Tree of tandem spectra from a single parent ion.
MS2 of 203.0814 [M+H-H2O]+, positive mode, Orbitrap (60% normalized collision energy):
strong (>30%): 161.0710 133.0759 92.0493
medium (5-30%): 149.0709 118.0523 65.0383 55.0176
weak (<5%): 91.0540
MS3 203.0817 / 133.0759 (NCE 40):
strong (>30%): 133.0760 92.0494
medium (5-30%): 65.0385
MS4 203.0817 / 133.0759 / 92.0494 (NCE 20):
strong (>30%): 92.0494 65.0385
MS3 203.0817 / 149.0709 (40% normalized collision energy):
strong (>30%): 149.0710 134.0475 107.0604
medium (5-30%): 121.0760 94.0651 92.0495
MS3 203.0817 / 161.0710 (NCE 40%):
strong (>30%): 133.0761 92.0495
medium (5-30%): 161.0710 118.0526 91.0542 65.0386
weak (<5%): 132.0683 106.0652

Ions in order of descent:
C11H11N2O2+, minus C3H2O2 gives C8H9N2+, minus C2H3N gives C6H6N+
C11H11N2O2+, minus C3H2O gives C8H9N2O+
C11H11N2O2+, minus C2H2O gives C9H9N2O+
1. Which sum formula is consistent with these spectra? C11H12N2O3
2. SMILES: Cn1c(=O)n(CCC(=O)O)c2ccccc21
